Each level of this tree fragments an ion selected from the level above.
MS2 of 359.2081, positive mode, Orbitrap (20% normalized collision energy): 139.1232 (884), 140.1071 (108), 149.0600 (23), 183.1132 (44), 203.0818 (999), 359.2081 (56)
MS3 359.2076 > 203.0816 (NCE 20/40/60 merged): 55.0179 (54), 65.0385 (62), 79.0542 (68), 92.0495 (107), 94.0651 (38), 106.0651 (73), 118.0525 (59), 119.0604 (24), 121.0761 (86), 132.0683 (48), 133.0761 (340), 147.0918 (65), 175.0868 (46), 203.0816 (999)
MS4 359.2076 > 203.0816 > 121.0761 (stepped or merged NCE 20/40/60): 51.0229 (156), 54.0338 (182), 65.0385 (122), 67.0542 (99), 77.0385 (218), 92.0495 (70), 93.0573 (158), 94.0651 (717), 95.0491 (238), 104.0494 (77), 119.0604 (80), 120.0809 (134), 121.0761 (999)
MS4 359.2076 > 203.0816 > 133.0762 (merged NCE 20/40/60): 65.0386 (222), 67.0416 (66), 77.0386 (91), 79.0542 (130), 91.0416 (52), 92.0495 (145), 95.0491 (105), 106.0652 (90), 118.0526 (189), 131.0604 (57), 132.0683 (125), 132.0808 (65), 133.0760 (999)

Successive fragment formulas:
C19H27N4O3+ -(C8H16N2O)-> C11H11N2O2+ -(C4H2O2)-> C7H9N2+
C19H27N4O3+ -(C8H16N2O)-> C11H11N2O2+ -(C3H2O2)-> C8H9N2+
Adduct	[M+H]+
Formula	C19H26N4O3
Smiles	N(CC(C)N1CCCCC1=O)C(=O)c1ccc2c(c1)NC(=O)CCN2C
Name	1-methyl-4-oxo-N-[2-(2-oxopiperidin-1-yl)propyl]-2,3,4,5-tetrahydro-1H-1,5-benzodiazepine-7-carboxamide
